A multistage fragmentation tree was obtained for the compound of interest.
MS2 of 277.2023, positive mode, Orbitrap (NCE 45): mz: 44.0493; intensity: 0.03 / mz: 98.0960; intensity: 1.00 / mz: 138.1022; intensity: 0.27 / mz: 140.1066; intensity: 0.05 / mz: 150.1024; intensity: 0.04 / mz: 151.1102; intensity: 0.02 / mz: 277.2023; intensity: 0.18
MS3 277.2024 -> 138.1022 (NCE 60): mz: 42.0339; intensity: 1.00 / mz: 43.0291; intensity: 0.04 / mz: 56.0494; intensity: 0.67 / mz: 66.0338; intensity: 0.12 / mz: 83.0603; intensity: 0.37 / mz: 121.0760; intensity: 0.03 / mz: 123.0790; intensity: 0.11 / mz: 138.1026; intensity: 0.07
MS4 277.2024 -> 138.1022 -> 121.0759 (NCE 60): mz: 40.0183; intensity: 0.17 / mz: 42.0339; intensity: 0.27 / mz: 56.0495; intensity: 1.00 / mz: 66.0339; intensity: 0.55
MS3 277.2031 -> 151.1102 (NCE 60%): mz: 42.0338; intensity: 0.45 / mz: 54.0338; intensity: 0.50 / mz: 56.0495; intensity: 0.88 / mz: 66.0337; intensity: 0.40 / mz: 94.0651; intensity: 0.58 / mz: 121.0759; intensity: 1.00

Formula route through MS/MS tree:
C15H25N4O+ -(C8H13NO)-> C7H12N3+ -(H3N)-> C7H9N2+
C15H25N4O+ -(C7H12NO)-> C8H13N3+
Give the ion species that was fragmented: [M+H]+
Identify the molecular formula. C15H24N4O
Q: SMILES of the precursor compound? CCc1nc(C)cc(NCC2CCN(C(C)=O)CC2)n1
